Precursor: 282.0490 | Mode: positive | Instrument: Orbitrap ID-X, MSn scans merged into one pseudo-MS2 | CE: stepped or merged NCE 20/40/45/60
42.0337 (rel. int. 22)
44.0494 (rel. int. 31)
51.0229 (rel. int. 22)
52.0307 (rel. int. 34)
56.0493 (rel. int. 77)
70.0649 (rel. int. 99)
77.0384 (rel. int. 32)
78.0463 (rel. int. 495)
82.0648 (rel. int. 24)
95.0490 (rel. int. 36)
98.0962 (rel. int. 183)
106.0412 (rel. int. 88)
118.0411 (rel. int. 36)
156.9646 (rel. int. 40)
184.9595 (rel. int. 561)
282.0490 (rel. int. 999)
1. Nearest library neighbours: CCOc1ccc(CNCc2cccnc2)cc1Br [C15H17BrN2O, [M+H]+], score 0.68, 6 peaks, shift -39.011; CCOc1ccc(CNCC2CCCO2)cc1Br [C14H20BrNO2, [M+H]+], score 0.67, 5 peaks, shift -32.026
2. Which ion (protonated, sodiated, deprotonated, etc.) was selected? [M+H]+
3. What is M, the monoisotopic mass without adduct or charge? 281.0415
4. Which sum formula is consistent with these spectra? C13H16BrNO
5. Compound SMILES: Brc1ccc2c(c1)CCC1(CCNCC1)O2
